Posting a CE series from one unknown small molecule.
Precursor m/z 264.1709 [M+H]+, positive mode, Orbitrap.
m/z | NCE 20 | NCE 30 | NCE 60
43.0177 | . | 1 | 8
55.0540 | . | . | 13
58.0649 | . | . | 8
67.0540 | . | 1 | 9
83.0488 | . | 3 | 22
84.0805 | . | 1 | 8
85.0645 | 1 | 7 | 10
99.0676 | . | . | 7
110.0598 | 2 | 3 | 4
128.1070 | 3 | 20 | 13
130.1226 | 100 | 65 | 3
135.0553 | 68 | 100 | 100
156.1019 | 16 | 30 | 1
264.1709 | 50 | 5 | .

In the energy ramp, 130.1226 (C7H16NO+) starts as the base peak and 135.0553 (C7H7N2O+) ends as it.
Formula	C14H21N3O2
Smiles	CCN(CC1CCCO1)C(=O)Nc1ccncc1C
